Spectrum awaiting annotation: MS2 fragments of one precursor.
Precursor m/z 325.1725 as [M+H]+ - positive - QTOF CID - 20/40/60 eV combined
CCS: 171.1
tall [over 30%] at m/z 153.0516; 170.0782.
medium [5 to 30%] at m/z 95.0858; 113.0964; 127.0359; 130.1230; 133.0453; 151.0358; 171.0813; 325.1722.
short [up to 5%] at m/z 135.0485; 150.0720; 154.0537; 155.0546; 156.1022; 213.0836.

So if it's [M+H]+, the molecule itself is 325.1725 - 1.0073 = 324.1652 Da.
Note: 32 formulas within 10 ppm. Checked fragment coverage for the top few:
C12H28N4O2S2 -0.4 ppm, 83%
C17H22F2N2O2 +0.9 ppm, 100%
C10H19F3N8O +5.7 ppm, 73%
C13H18F2N8 +9.2 ppm, 83%
C17H22F2N2O2 accounts for m/z 156.1022 as C8H14NO2+, something the runner-up C13H18F2N8 cannot do.
The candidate C17H22F2N2O2 wins on explained fragment intensity; error +0.9 ppm, RDBE 7.
Identify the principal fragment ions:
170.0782 C9H10F2N+, loss of C8H13NO2
155.0546 C8H7F2N+, loss of C9H16NO2
153.0516 C9H7F2+, loss of C8H16N2O2
151.0358 C9H5F2+, loss of C8H18N2O2
133.0453 C9H6F+, loss of C8H17FN2O2
130.1230 C7H16NO+, loss of C10H7F2NO
127.0359 C7H5F2+, loss of C10H18N2O2
113.0964 C7H13O+, loss of C10H10F2N2O
95.0858 C7H11+, loss of C10H12F2N2O2
Interpreted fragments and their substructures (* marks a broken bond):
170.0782 *NC1CC1c1cccc(F)c1F
153.0516 *C1CC1c1cccc(F)c1F
151.0358 *C1CC1c1cccc(F)c1F
130.1230 *NC(C)C1CCOCC1
So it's CC(NC(=O)NC1CC1c1cccc(F)c1F)C1CCOCC1, which fits C17H22F2N2O2.
